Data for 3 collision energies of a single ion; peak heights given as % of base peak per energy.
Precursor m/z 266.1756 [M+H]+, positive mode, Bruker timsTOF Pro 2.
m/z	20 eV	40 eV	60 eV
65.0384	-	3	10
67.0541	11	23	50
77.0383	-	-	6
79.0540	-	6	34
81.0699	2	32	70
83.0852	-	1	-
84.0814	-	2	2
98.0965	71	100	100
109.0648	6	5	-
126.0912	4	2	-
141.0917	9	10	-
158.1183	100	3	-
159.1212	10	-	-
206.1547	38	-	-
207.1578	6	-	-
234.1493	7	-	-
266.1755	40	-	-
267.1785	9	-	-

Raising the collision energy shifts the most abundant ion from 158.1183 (C8H16NO2+) to 98.0965 (C6H12N+).
Question: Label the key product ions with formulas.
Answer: 206.1547 C13H20NO+; 158.1183 C8H16NO2+; 141.0917 C8H13O2+; 98.0965 C6H12N+; 81.0699 C6H9+; 79.0540 C6H7+; 67.0541 C5H7+; 65.0384 C5H5+
Question: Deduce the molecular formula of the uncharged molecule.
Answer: C15H23NO3
Question: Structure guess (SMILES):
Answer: N(C(=O)CC1C=CCC1)C1(C(=O)OC)CCCCC1
